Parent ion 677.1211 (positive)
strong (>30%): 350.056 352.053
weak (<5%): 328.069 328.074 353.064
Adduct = [2M+Na]+
Formula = C18H14ClNO3
Instrument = Bruker timsTOF Pro 2
Collision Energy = 20 eV
Ccs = 256.9
